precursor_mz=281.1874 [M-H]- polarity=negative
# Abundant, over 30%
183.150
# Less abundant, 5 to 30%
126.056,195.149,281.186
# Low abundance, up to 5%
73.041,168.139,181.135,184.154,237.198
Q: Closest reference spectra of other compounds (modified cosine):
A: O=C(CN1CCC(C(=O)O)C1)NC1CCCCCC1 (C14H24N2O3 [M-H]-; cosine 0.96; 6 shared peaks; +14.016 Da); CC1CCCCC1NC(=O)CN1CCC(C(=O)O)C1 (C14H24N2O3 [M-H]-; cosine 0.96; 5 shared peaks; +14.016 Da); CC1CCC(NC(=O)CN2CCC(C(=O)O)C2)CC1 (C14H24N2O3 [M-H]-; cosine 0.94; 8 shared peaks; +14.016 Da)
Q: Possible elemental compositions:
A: C15H26N2O3 (+1.2 ppm), C12H27FN2O4 (-2.9 ppm), C10H27ClN6O (+4.2 ppm), C15H29ClF2 (+7.4 ppm), C15H26F4 (-8.5 ppm); 11 CHNOPSFCl formulas within 10 ppm
Q: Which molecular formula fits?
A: C15H26N2O3
Q: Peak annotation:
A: 237.198 C14H25N2O-, 195.149 C11H19N2O-, 183.150 C10H19N2O-, 168.139 C10H18NO-, 126.056 C6H8NO2-, 73.041 C2H5N2O-
Q: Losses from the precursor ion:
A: CO2 (carbon dioxide) to 237.198
Q: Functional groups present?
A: carboxylic acid, amide, tertiary amine, pyrrolidine
Q: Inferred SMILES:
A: CC1CCCC(NC(=O)CN2CCC(C(=O)O)C2)C1C
Q: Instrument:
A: Bruker timsTOF Pro 2
Q: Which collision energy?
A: 40 eV
Q: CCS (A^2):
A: 172.0
